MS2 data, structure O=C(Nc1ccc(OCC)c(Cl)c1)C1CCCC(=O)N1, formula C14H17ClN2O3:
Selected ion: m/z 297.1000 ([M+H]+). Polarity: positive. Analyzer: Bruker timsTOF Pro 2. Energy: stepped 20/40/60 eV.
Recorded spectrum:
70.0657:6[C4H8N+] 98.0604:100[C5H8NO+] 109.0526:2 172.0528:5[C8H11ClNO+] 297.1003:12[C14H18ClN2O3+]
Ion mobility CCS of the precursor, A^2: 178.0
